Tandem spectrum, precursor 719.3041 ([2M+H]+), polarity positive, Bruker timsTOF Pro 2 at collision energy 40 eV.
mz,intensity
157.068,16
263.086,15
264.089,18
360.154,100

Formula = C18H21N3O5
Fragments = 360.154 C18H22N3O5+
Rdbe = 10
